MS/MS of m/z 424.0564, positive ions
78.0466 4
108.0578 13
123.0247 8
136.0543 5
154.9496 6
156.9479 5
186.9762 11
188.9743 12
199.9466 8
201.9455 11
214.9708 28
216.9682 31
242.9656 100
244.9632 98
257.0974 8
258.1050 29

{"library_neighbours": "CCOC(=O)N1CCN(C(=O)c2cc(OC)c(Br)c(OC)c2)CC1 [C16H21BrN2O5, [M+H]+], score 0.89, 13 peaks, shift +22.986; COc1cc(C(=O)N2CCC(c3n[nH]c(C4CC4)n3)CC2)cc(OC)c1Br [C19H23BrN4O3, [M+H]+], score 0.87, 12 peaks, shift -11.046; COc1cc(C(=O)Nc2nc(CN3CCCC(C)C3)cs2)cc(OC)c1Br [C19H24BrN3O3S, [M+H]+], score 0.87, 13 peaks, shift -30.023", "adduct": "[M+H]+", "formula": "C19H19BrFNO4", "groups": "amide, methoxy, benzene ring, morpholine, aryl fluoride, aryl bromide", "name": "4-(4-bromo-3,5-dimethoxybenzoyl)-2-(4-fluorophenyl)morpholine", "smiles": "COc1cc(C(=O)N2CCOC(c3ccc(F)cc3)C2)cc(OC)c1Br", "instrument": "Bruker timsTOF Pro 2", "collision_energy": "40 eV", "ccs": "192.5"}
